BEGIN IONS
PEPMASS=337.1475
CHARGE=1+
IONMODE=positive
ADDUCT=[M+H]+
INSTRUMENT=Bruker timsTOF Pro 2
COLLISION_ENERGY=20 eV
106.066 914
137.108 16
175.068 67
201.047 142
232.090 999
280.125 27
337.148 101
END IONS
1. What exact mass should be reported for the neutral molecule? 336.1398
2. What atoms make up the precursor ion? C16H19F2N4O2+
3. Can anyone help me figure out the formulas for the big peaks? 232.090 C9H12F2N3O2+; 201.047 C8H7F2N2O2+; 175.068 C7H9F2N2O+
4. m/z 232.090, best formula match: C9H12F2N3O2+
5. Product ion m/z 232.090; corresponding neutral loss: C7H7N
6. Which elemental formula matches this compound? C16H18F2N4O2
7. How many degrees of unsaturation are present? 9
8. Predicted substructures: urea, pyridine
9. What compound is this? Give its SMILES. CC(c1cccnc1)N(C)C(=O)Nc1cccc(OCC(F)F)n1
10. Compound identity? 3-[6-(2,2-difluoroethoxy)pyridin-2-yl]-1-methyl-1-[1-(pyridin-3-yl)ethyl]urea
